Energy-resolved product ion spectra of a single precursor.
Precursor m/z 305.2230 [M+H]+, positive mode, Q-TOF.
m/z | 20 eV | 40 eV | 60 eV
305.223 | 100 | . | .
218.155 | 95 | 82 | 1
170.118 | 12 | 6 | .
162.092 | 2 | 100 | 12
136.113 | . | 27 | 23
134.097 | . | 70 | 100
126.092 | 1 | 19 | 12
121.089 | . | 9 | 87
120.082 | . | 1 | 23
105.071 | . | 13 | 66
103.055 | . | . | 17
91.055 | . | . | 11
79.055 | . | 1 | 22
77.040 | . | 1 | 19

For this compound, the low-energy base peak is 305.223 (C18H29N2O2+) and the high-energy base peak is 134.097 (C9H12N+).
1. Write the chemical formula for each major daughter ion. 218.155 C14H20NO+; 170.118 C9H16NO2+; 162.092 C10H12NO+; 136.113 C9H14N+; 134.097 C9H12N+; 126.092 C7H12NO+; 121.089 C8H11N+; 120.082 C8H10N+
2. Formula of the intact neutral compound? C18H28N2O2
3. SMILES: Cc1cc(C)cc(N(C)C(=O)CCCCN2CCOCC2)c1
